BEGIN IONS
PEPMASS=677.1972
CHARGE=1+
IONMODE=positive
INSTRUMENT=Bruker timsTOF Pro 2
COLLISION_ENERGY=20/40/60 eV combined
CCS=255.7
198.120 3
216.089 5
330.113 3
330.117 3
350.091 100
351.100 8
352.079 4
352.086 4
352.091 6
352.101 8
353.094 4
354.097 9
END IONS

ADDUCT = [2M+Na]+
NEUTRAL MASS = 327.1041
FORMULA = C17H17N3O2S
